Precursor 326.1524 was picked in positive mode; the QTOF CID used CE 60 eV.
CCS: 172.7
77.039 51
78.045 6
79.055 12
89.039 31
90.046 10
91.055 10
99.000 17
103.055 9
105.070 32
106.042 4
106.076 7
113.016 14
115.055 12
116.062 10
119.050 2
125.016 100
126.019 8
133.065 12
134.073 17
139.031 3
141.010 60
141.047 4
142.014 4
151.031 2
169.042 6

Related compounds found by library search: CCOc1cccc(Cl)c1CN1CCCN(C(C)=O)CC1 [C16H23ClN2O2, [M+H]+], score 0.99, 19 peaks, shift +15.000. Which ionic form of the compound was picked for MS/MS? [M+H]+. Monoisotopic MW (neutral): 325.1445. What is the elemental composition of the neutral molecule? C17H24ClNO3. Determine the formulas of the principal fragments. 141.010 C7H6ClO+, 125.016 C7H6Cl+, 115.055 C9H7+, 113.016 C6H6Cl+, 105.070 C8H9+, 99.000 C5H4Cl+, 89.039 C7H5+, 77.039 C6H5+. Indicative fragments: 125.016 = chlorobenzyl; 91.055 = benzyl/tropylium; 77.039 = phenyl. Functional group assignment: tertiary amine; benzene ring; morpholine; aryl chloride. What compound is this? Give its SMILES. CCOc1cccc(Cl)c1CN1CCOC2(CCOCC2)C1.
